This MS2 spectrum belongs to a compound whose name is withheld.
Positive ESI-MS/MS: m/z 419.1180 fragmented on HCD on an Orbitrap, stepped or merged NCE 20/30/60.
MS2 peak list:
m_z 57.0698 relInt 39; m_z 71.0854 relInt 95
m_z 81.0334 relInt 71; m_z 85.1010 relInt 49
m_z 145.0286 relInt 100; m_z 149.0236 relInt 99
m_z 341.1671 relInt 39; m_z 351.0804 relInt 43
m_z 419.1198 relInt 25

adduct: [M+H]+
neutral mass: 418.1100
precursor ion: C22H19N4O3S+
fragments: 351.0804 C19H15N2O3S+; 145.0286 C9H5O2+
formula: C22H18N4O3S
rdbe: 16
groups: amide; methoxy; benzene ring; furan; pyrazole; thiazole
smiles: COc1ccc2nc(N(CCn3cccn3)C(=O)c3cc4ccccc4o3)sc2c1
